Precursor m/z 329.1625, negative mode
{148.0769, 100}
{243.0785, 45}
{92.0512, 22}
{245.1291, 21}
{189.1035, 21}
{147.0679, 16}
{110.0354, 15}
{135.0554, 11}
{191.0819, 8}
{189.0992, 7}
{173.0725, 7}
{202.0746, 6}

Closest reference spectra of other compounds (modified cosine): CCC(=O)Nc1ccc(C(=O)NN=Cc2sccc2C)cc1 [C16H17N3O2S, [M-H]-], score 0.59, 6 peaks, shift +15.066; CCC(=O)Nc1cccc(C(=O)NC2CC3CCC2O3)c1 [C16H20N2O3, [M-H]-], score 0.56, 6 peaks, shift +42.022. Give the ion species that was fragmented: [M-H]-. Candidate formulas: C17H22N4O3 (+1.8 ppm), C13H26F3N2O2P (+4.2 ppm), C17H22F4N2 (-6.5 ppm); 40 CHNOPSFCl formulas within 10 ppm. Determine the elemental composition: C17H22N4O3. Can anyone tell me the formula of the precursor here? C17H21N4O3-. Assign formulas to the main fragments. 245.1291 C14H17N2O2-; 148.0769 C9H10NO-; 92.0512 C6H6N-. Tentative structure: CCC(=O)Nc1cccc(C(=O)NC(c2nc(C)no2)C(C)C)c1. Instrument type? Bruker timsTOF Pro 2. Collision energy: 40 eV. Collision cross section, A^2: 188.6.
